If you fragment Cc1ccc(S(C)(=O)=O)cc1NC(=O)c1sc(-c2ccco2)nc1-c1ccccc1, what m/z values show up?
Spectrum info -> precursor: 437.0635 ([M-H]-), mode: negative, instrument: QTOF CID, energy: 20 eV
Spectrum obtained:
[133.0119 20]|[210.0225 19]|[226.0330 100]|[437.0632 53]
CCS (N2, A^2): 209.5
